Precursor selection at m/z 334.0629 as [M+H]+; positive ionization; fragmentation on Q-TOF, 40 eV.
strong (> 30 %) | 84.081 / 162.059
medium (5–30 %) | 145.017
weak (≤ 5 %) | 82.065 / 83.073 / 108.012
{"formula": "C12H16ClN3O4S", "fragments": "162.059 C6H12NO2S+; 145.017 C5H6ClN2O+; 84.081 C5H10N+", "smiles": "CS(=O)(=O)N1CCCCC1C(=O)Nc1ncc(Cl)cc1O", "name": "N-(5-chloro-3-hydroxypyridin-2-yl)-1-methanesulfonylpiperidine-2-carboxamide"}
